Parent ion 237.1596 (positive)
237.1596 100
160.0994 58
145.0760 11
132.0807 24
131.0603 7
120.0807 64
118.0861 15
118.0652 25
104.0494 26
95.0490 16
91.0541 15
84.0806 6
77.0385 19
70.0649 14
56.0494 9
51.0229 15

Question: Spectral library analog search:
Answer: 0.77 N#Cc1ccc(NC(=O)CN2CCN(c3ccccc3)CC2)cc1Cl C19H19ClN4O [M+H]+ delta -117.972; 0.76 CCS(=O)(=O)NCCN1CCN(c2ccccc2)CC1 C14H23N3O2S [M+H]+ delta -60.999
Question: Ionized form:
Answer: [M+H]+
Question: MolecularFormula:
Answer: C13H20N2O2
Question: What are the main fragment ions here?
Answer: 160.0994 C10H12N2+, 132.0807 C9H10N+, 120.0807 C8H10N+, 118.0652 C8H8N+, 104.0494 C7H6N+
Question: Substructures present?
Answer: alcohol; tertiary amine; aniline nitrogen; benzene ring; piperazine
Question: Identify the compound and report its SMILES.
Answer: OCC(O)CN1CCN(c2ccccc2)CC1
Question: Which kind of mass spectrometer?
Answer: Orbitrap ID-X, MSn scans merged into one pseudo-MS2
Question: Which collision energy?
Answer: stepped or merged NCE 20/40/45/60
